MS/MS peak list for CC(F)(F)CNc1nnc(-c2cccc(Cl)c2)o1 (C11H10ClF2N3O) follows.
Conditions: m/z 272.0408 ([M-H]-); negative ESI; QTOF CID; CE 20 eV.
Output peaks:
m/z 79.030: 2; m/z 99.036: 12; m/z 119.043: 23; m/z 151.007: 75 "C7H4ClN2-"; m/z 193.005: 61 "C8H4ClN3O-";
m/z 232.029: 8 "C11H7ClN3O-"; m/z 252.035: 65 "C11H8ClFN3O-"; m/z 272.042: 100 "C11H9ClF2N3O-"
Ion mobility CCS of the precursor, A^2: 159.4
